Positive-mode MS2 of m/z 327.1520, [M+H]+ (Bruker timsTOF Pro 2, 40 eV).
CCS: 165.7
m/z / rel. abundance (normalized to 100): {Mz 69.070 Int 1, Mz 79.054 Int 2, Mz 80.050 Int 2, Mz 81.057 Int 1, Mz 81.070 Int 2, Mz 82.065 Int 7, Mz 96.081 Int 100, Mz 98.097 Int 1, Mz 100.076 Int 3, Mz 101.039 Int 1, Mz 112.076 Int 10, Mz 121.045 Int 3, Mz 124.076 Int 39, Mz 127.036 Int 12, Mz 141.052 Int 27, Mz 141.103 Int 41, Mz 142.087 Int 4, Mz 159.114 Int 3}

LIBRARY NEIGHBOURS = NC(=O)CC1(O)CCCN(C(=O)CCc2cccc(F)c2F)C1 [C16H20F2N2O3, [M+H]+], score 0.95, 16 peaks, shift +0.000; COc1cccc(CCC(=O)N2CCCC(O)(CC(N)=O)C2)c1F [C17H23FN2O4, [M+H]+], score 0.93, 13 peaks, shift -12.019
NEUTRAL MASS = 326.1442
FORMULA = C16H20F2N2O3
FRAGMENTS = 141.103 C7H13N2O+, 141.052 C8H7F2+, 127.036 C7H5F2+, 112.076 C6H10NO+, 96.081 C6H10N+
RDBE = 7
SMILES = NC(=O)CC1(O)CCCN(C(=O)CCc2ccc(F)cc2F)C1
